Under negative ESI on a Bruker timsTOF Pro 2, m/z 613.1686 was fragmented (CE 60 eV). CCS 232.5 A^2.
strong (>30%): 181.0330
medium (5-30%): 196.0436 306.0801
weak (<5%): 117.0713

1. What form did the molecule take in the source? [2M-H]-
2. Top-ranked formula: C15H17NO4S
3. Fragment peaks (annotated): 306.0801 C15H16NO4S-, 196.0436 C9H10NO2S-, 181.0330 C9H9O2S-, 117.0713 C9H9-
4. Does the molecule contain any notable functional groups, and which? carboxylic acid, sulfonamide, benzene ring, alkyne
5. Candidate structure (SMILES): C#CCCC(NS(=O)(=O)c1ccc2c(c1)CCC2)C(=O)O
6. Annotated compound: (2S)-2-(2,3-dihydro-1H-indene-5-sulfonamido)hex-5-ynoic acid
